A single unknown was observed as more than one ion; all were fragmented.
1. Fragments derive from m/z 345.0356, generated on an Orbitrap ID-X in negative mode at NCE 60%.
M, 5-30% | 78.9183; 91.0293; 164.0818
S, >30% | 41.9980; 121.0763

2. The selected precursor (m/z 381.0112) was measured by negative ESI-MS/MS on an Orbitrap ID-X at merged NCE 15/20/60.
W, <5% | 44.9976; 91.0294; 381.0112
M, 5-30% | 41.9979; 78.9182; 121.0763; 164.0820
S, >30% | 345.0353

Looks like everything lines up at 346.0429 from 345.0356 as [M-H]-, 346.0418 from 381.0112 as [M+Cl]- neutral.
- What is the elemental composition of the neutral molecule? C15H15BrN4O
- Peak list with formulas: from the [M+Cl]- precursor, 345.0353 C15H14BrN4O-; 164.0820 C8H10N3O-; 121.0763 C7H9N2-; 78.9182 Br-; 41.9979 CNO-
- Resolved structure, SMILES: O=C(NN=Cc1ccc(Br)cc1)c1n[nH]c2c1CCCC2
- Library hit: N'-(4-bromobenzylidene)-4,5,6,7-tetrahydro-1H-indazole-3-carbohydrazide
